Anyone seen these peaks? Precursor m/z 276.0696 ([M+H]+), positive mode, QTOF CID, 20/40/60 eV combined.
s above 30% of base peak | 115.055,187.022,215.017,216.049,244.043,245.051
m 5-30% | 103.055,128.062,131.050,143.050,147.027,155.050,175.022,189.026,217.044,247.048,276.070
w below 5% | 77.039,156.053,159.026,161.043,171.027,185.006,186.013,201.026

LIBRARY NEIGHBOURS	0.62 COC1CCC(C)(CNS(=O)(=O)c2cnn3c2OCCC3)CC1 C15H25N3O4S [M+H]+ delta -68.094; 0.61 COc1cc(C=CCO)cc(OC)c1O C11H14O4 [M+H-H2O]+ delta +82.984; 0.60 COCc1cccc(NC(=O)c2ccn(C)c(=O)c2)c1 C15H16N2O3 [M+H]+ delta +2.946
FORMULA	C14H13NO3S
FRAGMENTS	245.051 C13H11NO2S+; 244.043 C13H10NO2S+; 216.049 C12H10NOS+; 215.017 C12H7O2S+; 187.022 C11H7OS+
NEUTRAL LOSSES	CH4O (methanol) to 244.043
SMILES	CON(C)C(=O)c1cc2c(s1)-c1ccccc1OC2
NAME	N-methoxy-N-methyl-4H-thieno[3,2-c]chromene-2-carboxamide
